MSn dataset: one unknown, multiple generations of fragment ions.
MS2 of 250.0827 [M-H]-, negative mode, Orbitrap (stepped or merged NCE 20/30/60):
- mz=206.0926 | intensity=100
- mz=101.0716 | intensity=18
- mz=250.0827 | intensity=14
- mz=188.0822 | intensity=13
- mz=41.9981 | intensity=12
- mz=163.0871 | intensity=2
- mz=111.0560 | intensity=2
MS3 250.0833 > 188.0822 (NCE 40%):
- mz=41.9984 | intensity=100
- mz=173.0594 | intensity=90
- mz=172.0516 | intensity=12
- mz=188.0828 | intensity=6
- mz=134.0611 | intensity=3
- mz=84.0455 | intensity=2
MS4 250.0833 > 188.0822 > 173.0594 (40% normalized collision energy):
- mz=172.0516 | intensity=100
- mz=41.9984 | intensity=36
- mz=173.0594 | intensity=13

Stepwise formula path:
C11H12N3O4- -(CH2O3)-> C10H10N3O- -(CH3)-> C9H7N3O-
Q: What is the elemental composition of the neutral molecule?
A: C11H13N3O4
Q: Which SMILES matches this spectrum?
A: CC(C)(NC(=O)c1ccc(C(=O)O)cn1)C(N)=O
